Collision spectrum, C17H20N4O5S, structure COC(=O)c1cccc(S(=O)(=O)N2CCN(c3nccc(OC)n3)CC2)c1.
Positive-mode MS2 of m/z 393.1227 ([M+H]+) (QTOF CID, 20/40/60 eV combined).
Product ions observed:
(109.0399,12) [C5H5N2O+] (126.0667,100) [C5H8N3O+] (138.0667,12) [C6H8N3O+] (139.0741,7) (152.0826,23) [C7H10N3O+] (164.0826,7) [C8H10N3O+] (393.1236,97) [C17H21N4O5S+]
